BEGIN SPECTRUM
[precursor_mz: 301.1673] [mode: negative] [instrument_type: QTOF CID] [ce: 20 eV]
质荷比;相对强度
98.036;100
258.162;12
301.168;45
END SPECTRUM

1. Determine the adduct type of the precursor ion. [M-H]-
2. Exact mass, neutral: 302.1743
3. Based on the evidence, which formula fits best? C16H22N4O2
4. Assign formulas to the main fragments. 98.036 C3H4N3O-
5. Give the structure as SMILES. CC(C)(C)C(Cc1ccccc1)NC(=O)Cn1cn[nH]c1=O
